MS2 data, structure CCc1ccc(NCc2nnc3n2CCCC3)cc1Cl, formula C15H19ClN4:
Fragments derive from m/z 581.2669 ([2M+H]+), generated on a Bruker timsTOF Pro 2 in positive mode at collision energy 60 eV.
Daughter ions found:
Intense (>30%) | 124.087
Moderate (5-30%) | 136.086 291.138 168.058
Faint (<5%) | 96.056 137.083
Ion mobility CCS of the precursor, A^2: 233.6
